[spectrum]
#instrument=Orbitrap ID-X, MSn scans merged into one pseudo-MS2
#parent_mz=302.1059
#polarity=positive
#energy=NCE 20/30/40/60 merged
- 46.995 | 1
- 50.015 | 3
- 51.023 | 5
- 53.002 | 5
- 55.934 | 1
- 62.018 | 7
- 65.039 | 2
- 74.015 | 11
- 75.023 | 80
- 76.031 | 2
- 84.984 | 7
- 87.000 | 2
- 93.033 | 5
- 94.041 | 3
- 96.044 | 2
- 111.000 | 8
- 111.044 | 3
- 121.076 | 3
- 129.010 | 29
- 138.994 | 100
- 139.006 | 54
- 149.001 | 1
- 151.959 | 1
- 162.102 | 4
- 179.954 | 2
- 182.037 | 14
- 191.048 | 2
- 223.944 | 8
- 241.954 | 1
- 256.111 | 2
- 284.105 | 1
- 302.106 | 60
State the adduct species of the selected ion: [M+H]+
Monoisotopic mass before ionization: 301.0982
Formula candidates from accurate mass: C16H16ClN3O (+1.4 ppm), C8H14F3N5O4 (-3.9 ppm), C15H21Cl2NO (-4.6 ppm); 17 CHNOPSFCl formulas within 5 ppm
Molecular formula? C16H16ClN3O
Fragmentation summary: 182.037 C9H9ClNO+; 138.994 C7H4ClO+; 75.023 C6H3+
Canonical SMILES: O=C(c1ccccc1Cl)N1CCN(c2ccccn2)CC1
